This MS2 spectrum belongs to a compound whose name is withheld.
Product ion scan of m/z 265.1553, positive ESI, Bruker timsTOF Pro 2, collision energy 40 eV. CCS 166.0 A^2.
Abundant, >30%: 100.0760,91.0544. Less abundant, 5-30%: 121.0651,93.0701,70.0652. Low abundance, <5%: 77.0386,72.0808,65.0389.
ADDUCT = [M+H]+
FORMULA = C14H20N2O3
SMILES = COc1ccccc1CNC(=O)CN1CCOCC1
NAME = N-[(2-methoxyphenyl)methyl]-2-(morpholin-4-yl)acetamide
